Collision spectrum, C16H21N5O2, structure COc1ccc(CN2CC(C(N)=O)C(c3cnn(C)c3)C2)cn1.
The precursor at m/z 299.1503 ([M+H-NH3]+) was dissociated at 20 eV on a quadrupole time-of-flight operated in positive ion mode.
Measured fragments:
- +++ [30-100%]: 135.0558 [C7H7N2O+] 165.1030 [C9H13N2O+]
- ++ [5-30%]: 94.0656 [C6H8N+] 109.0765 [C6H9N2+]
